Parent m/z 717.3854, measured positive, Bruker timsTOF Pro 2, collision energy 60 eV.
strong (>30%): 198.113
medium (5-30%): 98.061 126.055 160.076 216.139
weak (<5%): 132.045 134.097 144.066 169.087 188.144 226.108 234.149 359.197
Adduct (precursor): [2M+H]+. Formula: C20H26N2O4. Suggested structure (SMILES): CC(C)C(OC(=O)C1CCC(=O)NC1)C(=O)N1CCCc2ccccc21.
